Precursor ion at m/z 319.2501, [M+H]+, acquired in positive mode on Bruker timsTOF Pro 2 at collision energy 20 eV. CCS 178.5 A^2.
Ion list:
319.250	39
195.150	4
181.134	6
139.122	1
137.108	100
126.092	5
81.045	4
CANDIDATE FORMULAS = C16H35N2O2P (-2.5 ppm), C18H30N4O (+2.7 ppm), C11H27FN10 (+7.6 ppm); 8 CHNOPSFCl formulas within 10 ppm
FORMULA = C18H30N4O
SMILES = CC(=O)N(CC1CCCN1Cc1cnn(CC(C)C)c1)C1CC1
